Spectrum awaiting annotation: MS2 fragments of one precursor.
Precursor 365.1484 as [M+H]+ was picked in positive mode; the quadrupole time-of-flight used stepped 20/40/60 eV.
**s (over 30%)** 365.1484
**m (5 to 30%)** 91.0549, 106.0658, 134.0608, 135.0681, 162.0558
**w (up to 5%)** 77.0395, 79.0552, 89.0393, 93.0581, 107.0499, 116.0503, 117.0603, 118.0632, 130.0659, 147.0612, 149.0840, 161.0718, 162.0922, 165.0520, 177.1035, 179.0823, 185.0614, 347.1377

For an [M+H]+ ion, the uncharged species has mass 365.1484 - 1.0073 = 364.1411 Da.
Taking C19H19F3N2O2 from the 95 candidates at 10 ppm (+3.5 ppm error, RDBE 10).
Annotated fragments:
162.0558 C9H8NO2+, loss of C10H12F3N
135.0681 C8H9NO+, loss of C11H11F3NO
Our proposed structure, O=C(NC(CCc1ccccc1)C(F)(F)F)c1cc(C2CC2)[nH]c(=O)c1, matches the formula C19H19F3N2O2.
Heads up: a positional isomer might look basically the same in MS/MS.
